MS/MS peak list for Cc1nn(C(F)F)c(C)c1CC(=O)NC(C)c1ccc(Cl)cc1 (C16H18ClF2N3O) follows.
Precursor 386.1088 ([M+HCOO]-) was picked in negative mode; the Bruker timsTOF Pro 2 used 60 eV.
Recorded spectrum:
strong (>30%): 109.076 119.060
medium (5-30%): 139.067 78.034 104.038 79.029
weak (<5%): 111.000 91.055
CCS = 200.0
